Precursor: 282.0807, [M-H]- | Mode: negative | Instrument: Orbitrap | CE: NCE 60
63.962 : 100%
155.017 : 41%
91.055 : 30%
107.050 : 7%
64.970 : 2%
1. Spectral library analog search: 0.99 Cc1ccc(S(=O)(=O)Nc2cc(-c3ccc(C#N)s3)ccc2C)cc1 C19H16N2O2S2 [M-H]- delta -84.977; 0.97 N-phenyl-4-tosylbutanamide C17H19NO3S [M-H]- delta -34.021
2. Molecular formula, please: C13H17NO4S
3. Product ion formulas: 155.017 C7H7O2S-; 91.055 C7H7-; 63.962 O2S-
4. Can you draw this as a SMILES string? Cc1ccc(S(=O)(=O)N2CCCCC2C(=O)O)cc1
